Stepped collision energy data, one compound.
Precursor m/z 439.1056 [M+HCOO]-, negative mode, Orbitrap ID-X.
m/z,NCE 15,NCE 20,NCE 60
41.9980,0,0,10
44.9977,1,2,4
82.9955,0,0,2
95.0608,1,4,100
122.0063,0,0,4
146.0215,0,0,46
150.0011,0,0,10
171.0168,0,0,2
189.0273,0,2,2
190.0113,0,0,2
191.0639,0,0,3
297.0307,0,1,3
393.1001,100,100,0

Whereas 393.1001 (C18H16F3N4OS-) is the most intense fragment under gentle conditions, 95.0608 (C5H7N2-) prevails under harsh ones.
Question: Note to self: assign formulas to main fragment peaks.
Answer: 393.1001 C18H16F3N4OS-; 95.0608 C5H7N2-; 41.9980 CNO-
Question: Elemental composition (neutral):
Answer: C18H17F3N4OS
Question: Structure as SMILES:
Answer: FC(F)(F)c1ccc(C(=O)NCC(c2ccsc2)n2nc(C)cc2C)cn1
